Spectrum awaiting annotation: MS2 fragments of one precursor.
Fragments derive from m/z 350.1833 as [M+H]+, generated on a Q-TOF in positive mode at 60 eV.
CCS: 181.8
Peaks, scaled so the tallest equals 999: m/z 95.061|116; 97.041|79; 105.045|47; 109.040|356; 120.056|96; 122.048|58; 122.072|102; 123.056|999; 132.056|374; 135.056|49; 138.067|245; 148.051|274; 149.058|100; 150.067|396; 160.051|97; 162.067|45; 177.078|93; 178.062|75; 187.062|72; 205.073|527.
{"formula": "C16H23N5O4", "smiles": "CCn1cc(OC2COCC2NC(=O)c2cn(C)nc2COC)cn1"}
